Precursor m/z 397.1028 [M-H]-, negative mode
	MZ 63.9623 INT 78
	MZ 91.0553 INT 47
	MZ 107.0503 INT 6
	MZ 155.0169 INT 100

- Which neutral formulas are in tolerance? C21H19FN2O3S (+0.1 ppm), C24H15F5 (+1.7 ppm), C21H17ClF2N4 (-2.3 ppm), C16H19F5N2O2S (+3.4 ppm), C11H20FN6O7P (-3.6 ppm); 94 CHNOPSFCl formulas within 5 ppm
- Formula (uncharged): C21H19FN2O3S
- Sum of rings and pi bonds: 13
- Canonical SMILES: Cc1ccc(S(=O)(=O)NN=Cc2ccc(OCc3ccccc3F)cc2)cc1
- MS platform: Orbitrap ID-X, MSn scans merged into one pseudo-MS2
- Which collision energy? merged NCE 15/20/40/60
